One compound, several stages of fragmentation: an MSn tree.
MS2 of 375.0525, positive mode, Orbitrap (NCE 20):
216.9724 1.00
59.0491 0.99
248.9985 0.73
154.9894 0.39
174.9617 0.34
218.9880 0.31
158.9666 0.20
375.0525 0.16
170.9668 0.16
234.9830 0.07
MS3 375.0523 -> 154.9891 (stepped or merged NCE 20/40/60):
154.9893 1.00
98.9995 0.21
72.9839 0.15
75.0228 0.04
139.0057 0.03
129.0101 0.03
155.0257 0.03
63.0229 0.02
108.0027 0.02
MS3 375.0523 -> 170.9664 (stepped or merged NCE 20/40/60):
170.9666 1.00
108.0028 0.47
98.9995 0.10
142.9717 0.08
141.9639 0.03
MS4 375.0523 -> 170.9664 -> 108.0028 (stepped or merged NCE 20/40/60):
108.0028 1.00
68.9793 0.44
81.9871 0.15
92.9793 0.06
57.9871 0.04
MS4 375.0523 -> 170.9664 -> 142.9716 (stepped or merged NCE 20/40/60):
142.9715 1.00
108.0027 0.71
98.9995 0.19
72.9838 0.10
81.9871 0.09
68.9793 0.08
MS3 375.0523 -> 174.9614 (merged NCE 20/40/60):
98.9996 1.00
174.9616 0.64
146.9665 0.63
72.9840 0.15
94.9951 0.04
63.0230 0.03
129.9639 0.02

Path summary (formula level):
C13H16ClN4O5S+ -(C6H12N4O4)-> C7H4ClOS+ -(CO)-> C6H4ClS+
C13H16ClN4O5S+ -(C7H12N4O3)-> C6H4ClO2S+
Which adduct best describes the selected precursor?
[M+H]+
Chemical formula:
C13H15ClN4O5S
Structure, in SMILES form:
COCCOc1ccc(Cl)cc1S(=O)(=O)NC(=O)Cn1cncn1
